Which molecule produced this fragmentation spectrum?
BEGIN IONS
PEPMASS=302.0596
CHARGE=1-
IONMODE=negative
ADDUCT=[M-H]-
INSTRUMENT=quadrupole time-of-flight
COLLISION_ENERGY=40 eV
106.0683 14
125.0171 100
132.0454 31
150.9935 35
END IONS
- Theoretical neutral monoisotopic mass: 303.0662
- Precursor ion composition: C16H13ClNO3-
- Top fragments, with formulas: 132.0454 C8H6NO-, 125.0171 C7H6Cl-, 106.0683 C7H8N-
- m/z 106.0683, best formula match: C7H8N-
- What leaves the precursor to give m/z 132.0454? C8H7ClO2
- MolecularFormula: C16H14ClNO3
- Rings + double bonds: 10
- What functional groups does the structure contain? carboxylic acid, amide, benzene ring, aryl chloride
- Canonical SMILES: Cc1ccc(C(=O)O)cc1NC(=O)Cc1cccc(Cl)c1
